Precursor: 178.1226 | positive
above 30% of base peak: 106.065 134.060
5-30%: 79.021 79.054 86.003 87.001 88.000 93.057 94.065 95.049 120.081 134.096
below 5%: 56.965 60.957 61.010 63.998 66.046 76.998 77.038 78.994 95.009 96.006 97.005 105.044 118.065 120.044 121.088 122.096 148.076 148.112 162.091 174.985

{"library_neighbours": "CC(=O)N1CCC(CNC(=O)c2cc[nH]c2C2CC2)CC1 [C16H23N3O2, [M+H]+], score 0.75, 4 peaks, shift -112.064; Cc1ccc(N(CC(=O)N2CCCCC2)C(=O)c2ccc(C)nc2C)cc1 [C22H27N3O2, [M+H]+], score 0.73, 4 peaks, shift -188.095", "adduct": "[M+H]+", "formula": "C11H15NO", "class": "Benzoyl derivatives", "smiles": "CCN(CC)c1ccc(C=O)cc1", "name": "4-(Diethylamino)benzaldehyde", "instrument": "Orbitrap ID-X", "collision_energy": "60% (normalized)"}
